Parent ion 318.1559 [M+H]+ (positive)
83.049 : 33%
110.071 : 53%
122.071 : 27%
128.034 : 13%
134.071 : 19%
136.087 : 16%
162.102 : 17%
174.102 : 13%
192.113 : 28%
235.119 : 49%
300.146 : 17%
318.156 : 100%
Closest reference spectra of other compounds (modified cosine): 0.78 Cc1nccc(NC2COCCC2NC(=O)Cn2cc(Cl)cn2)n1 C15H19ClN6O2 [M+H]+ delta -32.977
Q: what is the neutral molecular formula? C15H19N5O3
SMILES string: c1(C(=O)NC2CCOCC2Nc2ccnc(C)n2)cc(C)on1
Instrument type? Orbitrap ID-X
Collision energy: merged NCE 20/45/60
